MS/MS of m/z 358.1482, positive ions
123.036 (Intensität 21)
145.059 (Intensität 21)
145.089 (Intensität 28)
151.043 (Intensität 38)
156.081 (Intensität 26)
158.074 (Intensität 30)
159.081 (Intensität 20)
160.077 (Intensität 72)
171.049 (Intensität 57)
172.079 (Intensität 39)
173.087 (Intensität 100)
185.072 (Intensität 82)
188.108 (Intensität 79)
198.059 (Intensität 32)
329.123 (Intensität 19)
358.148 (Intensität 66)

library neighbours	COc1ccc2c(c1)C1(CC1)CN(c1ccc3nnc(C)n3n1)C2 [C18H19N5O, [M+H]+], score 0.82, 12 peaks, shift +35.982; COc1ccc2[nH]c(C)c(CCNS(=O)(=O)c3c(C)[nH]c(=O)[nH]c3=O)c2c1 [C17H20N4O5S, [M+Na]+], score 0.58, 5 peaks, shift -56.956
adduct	[M+H]+
candidate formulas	C10H24N5O7P (-1.2 ppm), C18H17F2N5O (+2.3 ppm), C14H26Cl2FN3O2 (+6.5 ppm); 65 CHNOPSFCl formulas within 10 ppm
formula	C18H17F2N5O
groups	methoxy, benzene ring
smiles	COc1ccc2c(c1)C1(CC1)CN(c1ccc3nnc(C(F)F)n3n1)C2
instrument	Bruker timsTOF Pro 2
collision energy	40 eV
ccs	185.6
